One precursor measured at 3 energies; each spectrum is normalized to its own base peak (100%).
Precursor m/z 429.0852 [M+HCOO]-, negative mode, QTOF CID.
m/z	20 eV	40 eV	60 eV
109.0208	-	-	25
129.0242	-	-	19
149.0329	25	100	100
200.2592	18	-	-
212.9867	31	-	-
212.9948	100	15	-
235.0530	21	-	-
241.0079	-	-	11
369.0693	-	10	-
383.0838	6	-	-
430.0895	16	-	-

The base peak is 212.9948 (C5H4F3N2O2S-) when the collision energy is low and 149.0329 (C5H4F3N2-) when it is high.
Q: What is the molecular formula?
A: C16H15F3N4O2S
Q: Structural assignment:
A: Cn1cc(S(=O)(=O)N2CCn3c(cc4ccccc43)C2)c(C(F)(F)F)n1
Q: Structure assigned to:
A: 1-methyl-4-{1H,2H,3H,4H-pyrazino[1,2-a]indole-2-sulfonyl}-3-(trifluoromethyl)-1H-pyrazole
